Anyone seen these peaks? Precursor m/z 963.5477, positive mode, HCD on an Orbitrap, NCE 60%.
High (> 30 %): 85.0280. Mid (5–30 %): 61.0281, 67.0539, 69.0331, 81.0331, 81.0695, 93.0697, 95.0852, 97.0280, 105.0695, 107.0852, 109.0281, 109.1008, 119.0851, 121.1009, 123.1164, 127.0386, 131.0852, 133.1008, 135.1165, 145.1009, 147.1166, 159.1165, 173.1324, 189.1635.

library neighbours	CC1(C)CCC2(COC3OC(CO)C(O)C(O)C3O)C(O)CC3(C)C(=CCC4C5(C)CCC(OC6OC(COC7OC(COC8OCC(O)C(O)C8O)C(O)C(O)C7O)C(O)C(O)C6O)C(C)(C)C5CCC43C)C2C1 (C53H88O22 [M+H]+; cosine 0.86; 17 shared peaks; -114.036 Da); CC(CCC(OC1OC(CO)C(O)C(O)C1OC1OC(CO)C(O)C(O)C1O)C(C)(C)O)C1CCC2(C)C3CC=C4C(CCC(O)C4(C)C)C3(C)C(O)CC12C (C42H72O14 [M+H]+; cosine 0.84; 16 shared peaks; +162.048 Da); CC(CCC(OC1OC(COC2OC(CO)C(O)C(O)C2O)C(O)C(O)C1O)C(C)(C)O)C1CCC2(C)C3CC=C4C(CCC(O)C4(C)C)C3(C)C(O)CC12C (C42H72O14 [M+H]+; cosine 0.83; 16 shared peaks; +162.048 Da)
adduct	[M+H]+
neutral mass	962.5450
formula	C48H82O19
fragments	127.0386 C6H7O3+; 121.1009 C9H13+; 119.0851 C9H11+; 107.0852 C8H11+; 97.0280 C5H5O2+; 85.0280 C4H5O2+; 81.0695 C6H9+; 69.0331 C4H5O+
groups	alcohol; glycoside; steroid-type tetracycle
smiles	C1CC(O)C(C)(C)C2=CCC3C(C)(C(O)CC4(C)C(C(C)CCC(OC5OC(COC6OC(CO)C(O)C(O)C6O)C(O)C(O)C5OC5OC(CO)C(O)C(O)C5O)C(C)(C)O)CCC34C)C12
name	Mogroside III A1
